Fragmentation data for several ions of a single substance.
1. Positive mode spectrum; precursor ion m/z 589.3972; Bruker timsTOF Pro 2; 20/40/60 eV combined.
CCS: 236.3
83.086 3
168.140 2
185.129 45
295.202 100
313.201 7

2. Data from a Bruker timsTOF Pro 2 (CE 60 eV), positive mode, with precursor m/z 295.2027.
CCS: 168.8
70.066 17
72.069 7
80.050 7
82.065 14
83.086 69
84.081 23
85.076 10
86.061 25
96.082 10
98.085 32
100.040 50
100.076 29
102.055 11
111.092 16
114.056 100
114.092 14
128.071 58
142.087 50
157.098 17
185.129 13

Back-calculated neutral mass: 294.1950 from 589.3972 as [2M+H]+; 294.1954 from 295.2027 as [M+H]+.
1. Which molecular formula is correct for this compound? C16H26N2O3
2. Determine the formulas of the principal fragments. from the [2M+H]+ precursor, 295.202 C16H27N2O3+, 185.129 C9H17N2O2+
3. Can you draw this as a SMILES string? O=C1OCCC1N1CCCN(C(=O)CC2CCCC2)CC1
4. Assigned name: 3-[4-(2-cyclopentylacetyl)-1,4-diazepan-1-yl]oxolan-2-one
